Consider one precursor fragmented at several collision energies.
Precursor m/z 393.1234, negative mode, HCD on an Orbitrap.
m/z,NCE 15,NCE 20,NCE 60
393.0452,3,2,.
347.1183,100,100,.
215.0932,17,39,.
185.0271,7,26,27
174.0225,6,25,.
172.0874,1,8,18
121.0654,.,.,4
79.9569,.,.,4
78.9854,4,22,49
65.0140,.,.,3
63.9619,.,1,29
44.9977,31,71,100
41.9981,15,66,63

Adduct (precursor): [M+HCOO]-
Assign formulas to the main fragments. 347.1183 C16H19N4O3S-; 215.0932 C11H11N4O-; 174.0225 C6H8NO3S-; 172.0874 C10H10N3-; 78.9854 CH3O2S-; 63.9619 O2S-; 41.9981 CNO-
Proposed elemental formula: C16H20N4O3S
Structure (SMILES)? Cc1cc(NC(=O)NC2(C)CCS(=O)(=O)C2)nn1-c1ccccc1
